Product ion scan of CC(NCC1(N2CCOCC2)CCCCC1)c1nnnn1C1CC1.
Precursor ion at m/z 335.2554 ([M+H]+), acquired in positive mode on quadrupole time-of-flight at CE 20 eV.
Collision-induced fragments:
strong (>30%): 138.128 [C9H16N+] 182.154 [C11H20NO+] 335.256 [C17H31N6O+]
medium (5-30%): 88.076 [C4H10NO+] 95.086 [C7H11+] 177.139 [C11H17N2+] 220.181 225.197 [C13H25N2O+] 248.187 [C13H22N5+]
weak (<5%): 154.109 [C6H12N5+]
Collision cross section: 179.4
